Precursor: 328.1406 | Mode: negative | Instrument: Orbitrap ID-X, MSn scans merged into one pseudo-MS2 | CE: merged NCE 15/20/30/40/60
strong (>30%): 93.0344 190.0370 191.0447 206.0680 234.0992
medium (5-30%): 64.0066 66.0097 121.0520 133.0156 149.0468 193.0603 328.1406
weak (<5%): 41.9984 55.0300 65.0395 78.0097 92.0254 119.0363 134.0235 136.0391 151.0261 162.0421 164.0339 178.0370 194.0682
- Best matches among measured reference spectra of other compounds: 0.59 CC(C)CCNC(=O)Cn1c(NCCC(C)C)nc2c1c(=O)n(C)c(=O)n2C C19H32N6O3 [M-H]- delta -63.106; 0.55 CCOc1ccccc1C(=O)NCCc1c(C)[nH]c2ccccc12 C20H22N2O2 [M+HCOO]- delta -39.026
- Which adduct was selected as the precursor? [M-H]-
- What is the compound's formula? C16H19N5O3
- Any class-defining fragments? 41.9984 = cyanate
- What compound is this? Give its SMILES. Cn1c(=O)c2c(nc(N)n2CCCOc2ccccc2)n(C)c1=O
